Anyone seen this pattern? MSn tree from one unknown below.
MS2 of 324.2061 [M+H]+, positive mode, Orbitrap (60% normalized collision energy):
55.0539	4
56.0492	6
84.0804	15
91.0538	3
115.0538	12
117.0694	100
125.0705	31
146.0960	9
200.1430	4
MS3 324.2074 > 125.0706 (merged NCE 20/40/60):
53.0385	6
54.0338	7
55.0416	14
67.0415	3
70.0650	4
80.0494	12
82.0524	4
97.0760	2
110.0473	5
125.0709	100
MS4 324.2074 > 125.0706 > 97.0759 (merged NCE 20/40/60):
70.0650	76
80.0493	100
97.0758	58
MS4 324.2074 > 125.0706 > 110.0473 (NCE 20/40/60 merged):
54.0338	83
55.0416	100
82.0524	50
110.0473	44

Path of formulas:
C20H26N3O+ -(C14H17N)-> C6H9N2O+ -(CO)-> C5H9N2+
C20H26N3O+ -(C14H17N)-> C6H9N2O+ -(CH3)-> C5H6N2O+
Formula: C20H25N3O. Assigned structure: CCc1cnc(OC2CCN(C3Cc4ccccc4C3)CC2)nc1. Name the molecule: 2-{[1-(2,3-dihydro-1H-inden-2-yl)piperidin-4-yl]oxy}-5-ethylpyrimidine.
